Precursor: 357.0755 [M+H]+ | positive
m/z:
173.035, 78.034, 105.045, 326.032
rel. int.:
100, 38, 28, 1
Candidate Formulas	C17H13ClN4O3 (+1.7 ppm), C15H10ClFN8 (-5.3 ppm), C20H9FN4O2 (-7.7 ppm); 150 CHNOPSFCl formulas within 10 ppm
Formula	C17H13ClN4O3
Fragments	173.035 C9H5N2O2+
Smiles	CNC(=O)c1cc(NC(=O)c2cnc3ccccn3c2=O)ccc1Cl
Name	N-[4-chloro-3-(methylcarbamoyl)phenyl]-4-oxo-4H-pyrido[1,2-a]pyrimidine-3-carboxamide
Instrument	Bruker timsTOF Pro 2
Collision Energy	20/40/60 eV combined
Ccs	182.6
